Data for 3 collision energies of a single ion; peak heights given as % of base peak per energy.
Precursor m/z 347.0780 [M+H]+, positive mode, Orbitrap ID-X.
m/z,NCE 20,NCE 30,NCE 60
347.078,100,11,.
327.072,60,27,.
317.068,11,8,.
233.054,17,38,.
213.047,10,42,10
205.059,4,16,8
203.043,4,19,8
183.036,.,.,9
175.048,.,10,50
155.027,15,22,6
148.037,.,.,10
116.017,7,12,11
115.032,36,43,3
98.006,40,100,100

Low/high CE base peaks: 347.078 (C13H14F3N4O2S+) / 98.006 (C4H4NS+).
Formula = C13H13F3N4O2S
Smiles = FC(F)(F)c1nn(CC(=O)NCc2nccs2)c2c1COCC2
